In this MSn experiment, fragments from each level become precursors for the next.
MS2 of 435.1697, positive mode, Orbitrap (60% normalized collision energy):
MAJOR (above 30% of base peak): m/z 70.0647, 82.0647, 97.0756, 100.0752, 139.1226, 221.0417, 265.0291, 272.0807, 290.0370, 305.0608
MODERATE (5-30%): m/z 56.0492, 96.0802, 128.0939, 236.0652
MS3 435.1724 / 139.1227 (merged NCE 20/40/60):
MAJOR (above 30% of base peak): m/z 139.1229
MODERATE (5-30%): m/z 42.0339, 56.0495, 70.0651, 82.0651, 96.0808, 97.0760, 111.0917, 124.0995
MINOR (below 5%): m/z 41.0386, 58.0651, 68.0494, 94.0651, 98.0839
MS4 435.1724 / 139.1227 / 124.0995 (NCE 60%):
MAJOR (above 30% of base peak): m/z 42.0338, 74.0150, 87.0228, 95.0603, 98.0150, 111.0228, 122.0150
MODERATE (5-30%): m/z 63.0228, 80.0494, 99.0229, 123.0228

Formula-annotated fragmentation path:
C23H26F3N2OS+, minus C15H11F3OS gives C8H15N2+, minus CH3 gives C7H12N2+
{"adduct": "[M+H]+", "formula": "C23H25F3N2OS", "class": "Organoheterocyclic compounds > Benzothiopyrans > 1-benzothiopyrans", "smiles": "OCCN1CCN(CCC=C2c3ccccc3Sc3ccc(C(F)(F)F)cc32)CC1", "name": "Flupenthixol"}
